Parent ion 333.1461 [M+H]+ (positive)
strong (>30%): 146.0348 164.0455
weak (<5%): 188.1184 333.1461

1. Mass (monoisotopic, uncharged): 332.1386
2. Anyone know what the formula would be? C18H16N6O
3. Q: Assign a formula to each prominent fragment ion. 146.0348 C7H4N3O+
4. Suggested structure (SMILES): Cc1cc(C)n(-c2cccc(NC(=O)c3cnn4cccnc34)c2)n1
5. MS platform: Orbitrap ID-X
6. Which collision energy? NCE 30%
